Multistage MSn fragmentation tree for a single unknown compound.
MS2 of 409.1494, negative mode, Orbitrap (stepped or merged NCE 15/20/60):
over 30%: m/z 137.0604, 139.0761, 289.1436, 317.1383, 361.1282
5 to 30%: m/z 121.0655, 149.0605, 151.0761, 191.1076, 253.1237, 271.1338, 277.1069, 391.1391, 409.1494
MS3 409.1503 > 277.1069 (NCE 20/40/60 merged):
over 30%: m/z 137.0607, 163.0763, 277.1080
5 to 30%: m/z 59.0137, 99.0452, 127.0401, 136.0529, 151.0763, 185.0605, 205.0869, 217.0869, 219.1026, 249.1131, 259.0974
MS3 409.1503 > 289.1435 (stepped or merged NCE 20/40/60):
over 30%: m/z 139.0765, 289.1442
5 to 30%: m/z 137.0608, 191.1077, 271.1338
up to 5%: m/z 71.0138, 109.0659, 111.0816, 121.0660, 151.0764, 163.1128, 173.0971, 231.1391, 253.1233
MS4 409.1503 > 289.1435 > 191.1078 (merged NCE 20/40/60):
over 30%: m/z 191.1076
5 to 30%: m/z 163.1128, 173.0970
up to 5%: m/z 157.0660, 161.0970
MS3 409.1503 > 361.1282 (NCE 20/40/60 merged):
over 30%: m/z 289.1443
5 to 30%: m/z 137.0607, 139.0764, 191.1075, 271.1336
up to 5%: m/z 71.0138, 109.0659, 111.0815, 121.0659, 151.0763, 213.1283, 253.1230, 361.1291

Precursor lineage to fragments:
C20H25O9- -(C5H8O4)-> C15H17O5-
C20H25O9- -(C3H4O5)-> C17H21O4- -(C5H6O2)-> C12H15O2-
C20H25O9- -(CH4O2)-> C19H21O7-
Precursor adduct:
[M-H]-
Elemental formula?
C20H26O9
Class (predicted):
Lipids and lipid-like molecules / Prenol lipids
Predicted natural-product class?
Terpenoids; Triterpenoids; Quassinoids
Q: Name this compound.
13,21-dihydroeurycomanone
Top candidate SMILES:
CC1=CC(=O)C(O)C2(C)C1CC1OC(=O)C(O)C3(O)C(C)C(O)C4(O)OCC13C42
